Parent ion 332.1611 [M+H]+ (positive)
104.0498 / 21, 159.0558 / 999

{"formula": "C17H21N3O4", "fragments": "159.0558 C9H7N2O+", "rdbe": "9", "groups": "carboxylic acid, amide, benzene ring, pyrazole", "smiles": "Cn1nc(C(=O)N(CCC(=O)O)CC2CCCO2)c2ccccc21", "instrument": "Bruker timsTOF Pro 2", "collision_energy": "40 eV", "ccs": "176.8"}
